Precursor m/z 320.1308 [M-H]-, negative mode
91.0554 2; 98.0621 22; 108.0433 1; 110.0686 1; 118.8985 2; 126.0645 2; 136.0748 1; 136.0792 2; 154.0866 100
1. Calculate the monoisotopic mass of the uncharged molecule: 321.1376
2. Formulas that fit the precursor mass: C17H20FNO4 (+1.4 ppm), C15H22F3NOS (+2.0 ppm), C10H17F2N7O3 (+6.2 ppm), C15H17F2N5O (-6.4 ppm), C14H20N5O2P (+8.1 ppm); 37 CHNOPSFCl formulas within 10 ppm
3. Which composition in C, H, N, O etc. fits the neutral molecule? C17H20FNO4
4. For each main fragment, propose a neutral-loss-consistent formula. 154.0866 C8H12NO2-, 98.0621 C5H8NO-
5. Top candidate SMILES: O=C(O)C(CNC(=O)C12CCCC1OCC2)c1ccc(F)cc1
6. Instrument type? Bruker timsTOF Pro 2
7. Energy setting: 60 eV
8. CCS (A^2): 175.6
